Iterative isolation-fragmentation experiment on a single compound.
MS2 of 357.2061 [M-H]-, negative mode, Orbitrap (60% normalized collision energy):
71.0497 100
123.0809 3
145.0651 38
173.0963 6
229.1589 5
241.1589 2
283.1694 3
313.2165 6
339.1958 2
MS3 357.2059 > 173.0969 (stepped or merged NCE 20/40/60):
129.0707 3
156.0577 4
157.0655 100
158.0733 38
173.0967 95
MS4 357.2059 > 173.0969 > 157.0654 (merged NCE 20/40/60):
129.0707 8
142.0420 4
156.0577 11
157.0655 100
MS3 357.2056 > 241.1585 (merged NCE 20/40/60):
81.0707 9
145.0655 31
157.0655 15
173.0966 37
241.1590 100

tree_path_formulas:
C22H29O4- -(C10H16O3)-> C12H13O- -(CH4)-> C11H9O-
C22H29O4- -(C5H8O3)-> C17H21O-
- Identify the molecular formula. C22H30O4
- State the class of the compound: Androstane steroids
- Name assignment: Canrenoic acid
- Which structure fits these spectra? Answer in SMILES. C12CCC3(C)C(CCC3(O)CCC(=O)O)C1C=CC1=CC(=O)CCC12C
